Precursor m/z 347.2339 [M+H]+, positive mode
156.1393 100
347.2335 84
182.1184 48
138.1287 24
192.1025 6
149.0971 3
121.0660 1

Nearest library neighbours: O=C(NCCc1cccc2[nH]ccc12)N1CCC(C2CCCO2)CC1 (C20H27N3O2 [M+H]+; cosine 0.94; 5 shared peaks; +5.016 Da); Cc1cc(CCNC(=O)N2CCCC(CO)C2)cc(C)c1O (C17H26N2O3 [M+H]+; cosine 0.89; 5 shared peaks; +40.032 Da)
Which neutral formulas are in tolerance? C19H35ClO3 (-2.5 ppm), C20H30N2O3 (+2.8 ppm), C15H31ClN6O (+5.3 ppm), C17H32ClFN4 (-9.6 ppm); 20 CHNOPSFCl formulas within 10 ppm
From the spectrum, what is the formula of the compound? C20H30N2O3
MS2 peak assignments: 192.1025 C11H14NO2+, 182.1184 C10H16NO2+, 156.1393 C9H18NO+, 149.0971 C10H13O+, 138.1287 C9H16N+
Ring/double-bond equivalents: 7
Compound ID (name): N-[2-(2-ethoxyphenyl)ethyl]-4-(oxolan-2-yl)piperidine-1-carboxamide
Give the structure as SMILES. CCOc1ccccc1CCNC(=O)N1CCC(C2CCCO2)CC1
Instrument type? Bruker timsTOF Pro 2
Energy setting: 20 eV
CCS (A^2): 185.2
